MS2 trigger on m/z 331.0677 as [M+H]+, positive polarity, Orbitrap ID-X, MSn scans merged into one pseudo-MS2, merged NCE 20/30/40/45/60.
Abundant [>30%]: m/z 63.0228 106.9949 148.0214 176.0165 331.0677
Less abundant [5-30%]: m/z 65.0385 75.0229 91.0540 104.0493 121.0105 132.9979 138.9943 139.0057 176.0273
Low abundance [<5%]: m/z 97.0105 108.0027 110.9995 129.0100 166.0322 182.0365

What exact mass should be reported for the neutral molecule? 330.0609. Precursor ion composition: C15H15N4OS2+. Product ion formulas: 176.0165 C9H6NOS+; 148.0214 C8H6NS+; 132.9979 C7H3NS+. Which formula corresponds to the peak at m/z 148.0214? C8H6NS+. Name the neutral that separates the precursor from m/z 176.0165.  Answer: C6H9N3S. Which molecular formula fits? C15H14N4OS2. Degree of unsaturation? 11. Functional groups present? amide; thioether; benzene ring; pyrazole; thiazole. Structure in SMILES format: n1c2c(c(NC(=O)c3ccc4nc(C)sc4c3)n1C)CSC2.
